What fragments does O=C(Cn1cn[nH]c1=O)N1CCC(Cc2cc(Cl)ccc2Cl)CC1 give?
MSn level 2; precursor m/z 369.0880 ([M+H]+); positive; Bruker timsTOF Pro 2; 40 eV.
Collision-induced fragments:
244.0661 (100, C12H16Cl2N+), 98.0356 (53, C3H4N3O+), 126.0305 (10, C4H4N3O2+), 158.9767 (6, C7H5Cl2+), 70.0410 (6, C2H4N3+)
Collision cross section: 191.6
